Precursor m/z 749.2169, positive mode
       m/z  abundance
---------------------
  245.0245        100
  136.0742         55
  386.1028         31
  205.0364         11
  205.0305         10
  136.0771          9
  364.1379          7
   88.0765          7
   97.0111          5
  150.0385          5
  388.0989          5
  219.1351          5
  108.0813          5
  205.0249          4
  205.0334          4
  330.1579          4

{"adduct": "[2M+Na]+", "formula": "C18H21NO5S", "smiles": "COc1ccc2sc(C(=O)N(CC(=O)O)C3CCOCC3)c(C)c2c1", "instrument": "Bruker timsTOF Pro 2", "collision_energy": "60 eV", "ccs": "270.1"}
